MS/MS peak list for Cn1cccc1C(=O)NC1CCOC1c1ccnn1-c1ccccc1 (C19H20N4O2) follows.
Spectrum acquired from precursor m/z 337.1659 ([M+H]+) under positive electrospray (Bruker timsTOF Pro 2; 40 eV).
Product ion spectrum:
high	108.045 [C6H6NO+], 213.103 [C13H13N2O+]
mid	171.056 [C10H7N2O+], 145.077 [C9H9N2+], 168.081 [C12H10N+]
low	195.093 [C13H11N2+], 80.050 [C5H6N+], 167.074 [C12H9N+]
Collision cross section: 177.4
